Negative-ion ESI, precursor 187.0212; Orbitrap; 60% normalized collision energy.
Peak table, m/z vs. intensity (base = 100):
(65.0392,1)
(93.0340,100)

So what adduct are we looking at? [M-H]-
Elemental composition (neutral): C8H6F2O3
Substance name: 2-(difluoromethoxy)benzoic acid
Identify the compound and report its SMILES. c1cccc(C(=O)O)c1OC(F)F
